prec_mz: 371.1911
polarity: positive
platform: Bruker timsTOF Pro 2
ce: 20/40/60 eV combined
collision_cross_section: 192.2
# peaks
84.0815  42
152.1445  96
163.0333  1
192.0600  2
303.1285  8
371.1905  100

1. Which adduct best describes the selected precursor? [M+H]+
2. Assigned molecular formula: C20H26N4OS
3. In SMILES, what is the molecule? C1CCC(C(=O)NCc2nnc(-c3ccccc3)s2)N(C2CCCC2)C1
4. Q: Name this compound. 1-cyclopentyl-N-[(5-phenyl-1,3,4-thiadiazol-2-yl)methyl]piperidine-2-carboxamide
